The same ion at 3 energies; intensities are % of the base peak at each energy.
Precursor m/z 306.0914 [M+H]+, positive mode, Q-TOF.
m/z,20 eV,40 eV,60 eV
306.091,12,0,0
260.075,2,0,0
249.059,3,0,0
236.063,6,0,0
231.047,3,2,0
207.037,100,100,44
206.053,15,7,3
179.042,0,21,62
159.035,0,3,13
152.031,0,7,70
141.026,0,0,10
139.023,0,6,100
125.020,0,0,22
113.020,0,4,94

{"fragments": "207.037 C10H5F2N2O+; 206.053 C10H6F2N3+; 179.042 C9H5F2N2+; 159.035 C9H4FN2+; 113.020 C6H3F2+", "formula": "C12H9F2N7O", "smiles": "O=C(NCc1nnn[nH]1)c1ccn(-c2c(F)cccc2F)n1"}
